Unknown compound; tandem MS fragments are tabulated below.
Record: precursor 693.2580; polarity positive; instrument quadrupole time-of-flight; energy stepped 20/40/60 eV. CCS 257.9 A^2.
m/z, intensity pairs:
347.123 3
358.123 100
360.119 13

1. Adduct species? [2M+Na]+
2. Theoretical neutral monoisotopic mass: 335.1337
3. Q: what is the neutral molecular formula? C13H25N3O3S2
4. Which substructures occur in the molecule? sulfonamide, urea, thioether
5. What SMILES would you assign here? O=C(NCCS(=O)(=O)N1CCSCC1)NC1CCCCC1
